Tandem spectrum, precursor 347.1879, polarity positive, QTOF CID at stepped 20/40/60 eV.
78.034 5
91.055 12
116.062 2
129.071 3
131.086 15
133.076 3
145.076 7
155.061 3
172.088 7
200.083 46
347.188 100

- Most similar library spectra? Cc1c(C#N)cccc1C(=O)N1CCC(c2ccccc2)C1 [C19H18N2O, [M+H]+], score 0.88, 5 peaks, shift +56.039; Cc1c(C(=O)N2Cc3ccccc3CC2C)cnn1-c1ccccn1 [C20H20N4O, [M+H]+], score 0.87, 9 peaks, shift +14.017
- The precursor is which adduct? [M+H]+
- Top-ranked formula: C21H22N4O
- Anyone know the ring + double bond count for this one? 13
- Putative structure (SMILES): CCc1c(C(=O)N2CCC(c3ccccc3)C2)cnn1-c1ccccn1
- Library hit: 2-[5-ethyl-4-(3-phenylpyrrolidine-1-carbonyl)-1H-pyrazol-1-yl]pyridine
